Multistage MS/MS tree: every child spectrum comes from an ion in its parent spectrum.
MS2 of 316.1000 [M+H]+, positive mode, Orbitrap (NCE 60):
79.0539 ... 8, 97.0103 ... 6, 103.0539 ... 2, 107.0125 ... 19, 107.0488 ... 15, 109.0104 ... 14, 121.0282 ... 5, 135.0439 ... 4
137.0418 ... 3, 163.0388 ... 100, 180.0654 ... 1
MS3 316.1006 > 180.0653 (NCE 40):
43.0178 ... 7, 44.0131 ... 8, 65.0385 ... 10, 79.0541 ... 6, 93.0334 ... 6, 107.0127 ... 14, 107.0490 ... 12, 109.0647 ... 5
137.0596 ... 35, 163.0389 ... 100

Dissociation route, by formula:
C17H18NO3S+ -(C8H8S)-> C9H10NO3+
- Based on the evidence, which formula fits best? C17H17NO3S
- Which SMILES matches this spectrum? O=C(NCC1(c2ccsc2)CC1)c1cccc2c1OCCO2
